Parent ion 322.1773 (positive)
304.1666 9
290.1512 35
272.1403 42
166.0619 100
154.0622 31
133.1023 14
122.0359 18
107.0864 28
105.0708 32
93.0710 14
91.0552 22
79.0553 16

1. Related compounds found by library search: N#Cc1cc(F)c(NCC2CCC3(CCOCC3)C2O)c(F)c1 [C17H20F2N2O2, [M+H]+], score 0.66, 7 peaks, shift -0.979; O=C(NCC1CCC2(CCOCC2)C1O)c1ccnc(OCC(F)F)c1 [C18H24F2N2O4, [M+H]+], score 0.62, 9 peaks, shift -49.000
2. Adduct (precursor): [M+H]+
3. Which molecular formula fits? C16H23N3O4
4. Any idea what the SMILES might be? COC(=O)c1ccc(NCC2CCC3(CCOCC3)C2O)nn1
5. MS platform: Bruker timsTOF Pro 2
6. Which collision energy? 40 eV
7. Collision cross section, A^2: 179.0
